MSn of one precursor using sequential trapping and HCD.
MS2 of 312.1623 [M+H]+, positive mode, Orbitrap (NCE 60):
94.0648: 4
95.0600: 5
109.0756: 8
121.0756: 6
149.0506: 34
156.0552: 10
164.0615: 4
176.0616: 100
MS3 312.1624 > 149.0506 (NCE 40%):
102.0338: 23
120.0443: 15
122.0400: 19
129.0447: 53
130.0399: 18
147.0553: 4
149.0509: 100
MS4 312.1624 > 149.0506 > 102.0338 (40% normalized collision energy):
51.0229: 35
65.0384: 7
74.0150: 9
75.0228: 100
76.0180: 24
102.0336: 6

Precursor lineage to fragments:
C17H19FN5+ -(C9H13N3)-> C8H6FN2+ -(CH2FN)-> C7H4N+
Which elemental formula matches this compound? C17H18FN5. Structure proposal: Cc1[nH]ncc1C1CCN(c2ncnc3c(F)cccc23)CC1.
